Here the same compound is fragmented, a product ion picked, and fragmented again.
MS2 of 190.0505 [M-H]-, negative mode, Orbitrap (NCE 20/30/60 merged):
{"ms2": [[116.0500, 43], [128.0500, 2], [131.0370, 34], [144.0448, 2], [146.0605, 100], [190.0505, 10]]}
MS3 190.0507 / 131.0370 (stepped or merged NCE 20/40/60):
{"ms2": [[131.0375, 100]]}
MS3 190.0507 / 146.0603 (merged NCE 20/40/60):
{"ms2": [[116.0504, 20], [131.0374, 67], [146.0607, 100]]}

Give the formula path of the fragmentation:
C10H8NO3-, minus C2H3O2 gives C8H5NO-
C10H8NO3-, minus CO2 gives C9H8NO-
{"formula": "C10H9NO3", "smiles": "O=C(O)CN1C(=O)Cc2ccccc21"}
